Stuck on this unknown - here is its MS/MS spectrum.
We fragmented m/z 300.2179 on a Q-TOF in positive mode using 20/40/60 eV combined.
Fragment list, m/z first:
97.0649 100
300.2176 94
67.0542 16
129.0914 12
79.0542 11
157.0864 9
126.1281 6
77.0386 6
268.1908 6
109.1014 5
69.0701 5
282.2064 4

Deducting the [M+H]+ adduct from the precursor gives 300.2179 - 1.0073 = 299.2106 Da.
Exam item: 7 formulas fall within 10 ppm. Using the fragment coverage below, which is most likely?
C17H25N5 -1.2 ppm, 28%
C16H29NO4 +3.2 ppm, 97%
C14H26FN5O -5.1 ppm, 83%
C17H30FNS +7.8 ppm, 28%
m/z 157.0864 unexplained by C14H26FN5O; explained by C16H29NO4 as C8H13O3+.
Highest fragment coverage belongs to C16H29NO4, which deviates by +3.2 ppm and has RDBE 3.
Interpreting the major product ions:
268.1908 C15H26NO3+, loss of methanol (CH4O)
157.0864 C8H13O3+, loss of C8H17NO
129.0914 C7H13O2+, loss of C9H17NO2
126.1281 C8H16N+, loss of C8H14O4
109.1014 C8H13+, loss of C8H17NO4
97.0649 C6H9O+, loss of C10H21NO3
79.0542 C6H7+, loss of C10H23NO4
77.0386 C6H5+, loss of C10H25NO4
67.0542 C5H7+, loss of C11H23NO4
Give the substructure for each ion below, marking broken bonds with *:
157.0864 *C(=O)C1(COC)CCOCC1
129.0914 *C1(COC)CCOCC1
126.1281 *CC1CCCC(CN*)C1
109.1014 *CC1CCCC(C*)C1
Confirmed: COCC1(C(=O)NCC2CCCC(CO)C2)CCOCC1 (C16H29NO4).
